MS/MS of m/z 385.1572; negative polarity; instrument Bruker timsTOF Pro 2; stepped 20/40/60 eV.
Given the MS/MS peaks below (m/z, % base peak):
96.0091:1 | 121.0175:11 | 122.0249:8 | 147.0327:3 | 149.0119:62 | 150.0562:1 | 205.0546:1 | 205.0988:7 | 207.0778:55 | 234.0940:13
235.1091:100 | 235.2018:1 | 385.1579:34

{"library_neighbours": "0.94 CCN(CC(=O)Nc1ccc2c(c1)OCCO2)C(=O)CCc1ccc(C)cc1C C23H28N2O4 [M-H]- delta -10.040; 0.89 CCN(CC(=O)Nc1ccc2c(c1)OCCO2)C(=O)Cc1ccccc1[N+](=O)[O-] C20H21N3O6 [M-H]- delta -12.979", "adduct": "[M-H]-", "formula": "C21H23FN2O4", "fragments": "235.1091 C12H15N2O3-; 234.0940 C13H13FNO2-; 207.0778 C10H11N2O3-; 205.0988 C11H13N2O2-; 149.0119 C7H3NO3-; 147.0327 C8H5NO2-; 122.0249 C6H4NO2-; 121.0175 C6H3NO2-", "smiles": "c1cc2c(cc1NC(=O)CN(CC)C(=O)CCc1ccc(F)cc1)OCCO2", "name": "N-{[(2,3-dihydro-1,4-benzodioxin-6-yl)carbamoyl]methyl}-N-ethyl-3-(4-fluorophenyl)propanamide"}
